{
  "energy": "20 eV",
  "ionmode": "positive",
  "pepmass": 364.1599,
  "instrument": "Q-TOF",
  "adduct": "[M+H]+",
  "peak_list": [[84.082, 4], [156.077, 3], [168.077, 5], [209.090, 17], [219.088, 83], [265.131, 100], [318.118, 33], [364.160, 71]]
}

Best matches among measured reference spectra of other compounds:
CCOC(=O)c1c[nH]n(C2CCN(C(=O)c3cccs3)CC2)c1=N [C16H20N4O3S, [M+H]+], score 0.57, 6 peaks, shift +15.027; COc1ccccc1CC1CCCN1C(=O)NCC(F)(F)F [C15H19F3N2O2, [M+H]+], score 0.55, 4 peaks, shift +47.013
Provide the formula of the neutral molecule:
C14H20F3N5O3
Give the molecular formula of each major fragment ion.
318.118 C12H15F3N5O2+; 265.131 C12H17N4O3+; 209.090 C8H12F3N2O+
Resolved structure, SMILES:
CCOC(=O)c1c[nH]n(C2CCN(C(=O)NCC(F)(F)F)CC2)c1=N
Structure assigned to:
ethyl 3-imino-2-{1-[(2,2,2-trifluoroethyl)carbamoyl]piperidin-4-yl}-2,3-dihydro-1H-pyrazole-4-carboxylate
